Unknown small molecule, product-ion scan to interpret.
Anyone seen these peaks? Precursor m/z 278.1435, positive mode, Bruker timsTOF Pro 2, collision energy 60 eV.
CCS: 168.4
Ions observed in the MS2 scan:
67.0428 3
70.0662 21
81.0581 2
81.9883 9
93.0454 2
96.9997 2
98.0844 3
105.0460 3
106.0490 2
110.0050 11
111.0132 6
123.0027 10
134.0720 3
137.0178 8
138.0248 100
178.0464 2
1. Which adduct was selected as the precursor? [M+H]+
2. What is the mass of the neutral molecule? 277.1361
3. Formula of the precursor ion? C13H20N5S+
4. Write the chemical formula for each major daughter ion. 138.0248 C6H6N2S+; 123.0027 C5H3N2S+; 110.0050 C5H4NS+; 81.9883 C4H2S+; 70.0662 C4H8N+
5. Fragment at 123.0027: C5H3N2S+
6. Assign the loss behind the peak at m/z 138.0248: C7H14N3
7. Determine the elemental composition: C13H19N5S
8. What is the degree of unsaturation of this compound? 7
9. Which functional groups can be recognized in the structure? primary amine, tertiary amine, piperidine, pyrazole, thiazole
10. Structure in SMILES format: Cn1cc(-c2csc(CN3CCC(N)CC3)n2)cn1
